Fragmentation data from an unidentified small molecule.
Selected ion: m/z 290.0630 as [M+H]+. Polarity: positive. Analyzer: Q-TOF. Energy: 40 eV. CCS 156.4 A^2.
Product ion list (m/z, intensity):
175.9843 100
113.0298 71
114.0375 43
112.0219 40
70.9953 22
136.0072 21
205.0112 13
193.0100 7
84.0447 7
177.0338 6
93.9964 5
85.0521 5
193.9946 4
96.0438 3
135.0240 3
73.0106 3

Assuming [M+H]+, what neutral mass results? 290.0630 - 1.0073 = 289.0557 Da.
We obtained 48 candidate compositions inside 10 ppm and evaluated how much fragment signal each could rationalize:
C8H9F2N7OS 0.0 ppm, 98%
C10H15N3O3S2 +0.8 ppm, 98%
C11H8FN7S +3.9 ppm, 86%
C11H16NO4PS +6.8 ppm, 97%
Coverage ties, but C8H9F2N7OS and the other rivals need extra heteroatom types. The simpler C10H15N3O3S2 is right (+0.8 ppm; RDBE 5).
Proposed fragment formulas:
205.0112 C6H9N2O2S2+, loss of C4H7NO
193.0100 C5H9N2O2S2+, loss of C5H7NO
175.9843 C5H6NO2S2+, loss of C5H10N2O
114.0375 C5H8NS+, loss of C5H8N2O3S
113.0298 C5H7NS+, loss of C5H9N2O3S
112.0219 C5H6NS+, loss of C5H10N2O3S
84.0447 C4H6NO+, loss of C6H10N2O2S2
Matched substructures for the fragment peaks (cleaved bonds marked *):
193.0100 *N(*)S(=O)(=O)c1sc(C)nc1C
175.9843 *S(=O)(=O)c1sc(C)nc1C
114.0375 *c1sc(C)nc1C
113.0298 *c1sc(C)nc1C
Conclusion: N-{1-[(2,4-dimethyl-1,3-thiazol-5-yl)sulfonyl]azetidin-3-yl}acetamide, C10H15N3O3S2, CC(=O)NC1CN(S(=O)(=O)c2sc(C)nc2C)C1.
